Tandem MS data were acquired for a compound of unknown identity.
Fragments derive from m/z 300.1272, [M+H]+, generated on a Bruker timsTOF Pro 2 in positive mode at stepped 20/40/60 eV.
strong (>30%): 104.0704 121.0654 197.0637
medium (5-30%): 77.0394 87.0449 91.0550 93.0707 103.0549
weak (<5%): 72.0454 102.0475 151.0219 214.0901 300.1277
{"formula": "C14H21NO4S", "groups": "amide; sulfone; methoxy; benzene ring", "name": "N-{1-[4-(ethanesulfonyl)phenyl]ethyl}-3-methoxypropanamide", "smiles": "CCS(=O)(=O)c1ccc(C(C)NC(=O)CCOC)cc1"}
